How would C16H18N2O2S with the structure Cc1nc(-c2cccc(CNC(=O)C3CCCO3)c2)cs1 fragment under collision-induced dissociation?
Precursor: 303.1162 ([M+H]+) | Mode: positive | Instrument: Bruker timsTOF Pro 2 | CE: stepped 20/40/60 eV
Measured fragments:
303.117 17 C16H19N2O2S+
188.054 100 C11H10NS+
147.027 39
115.055 3
103.055 9
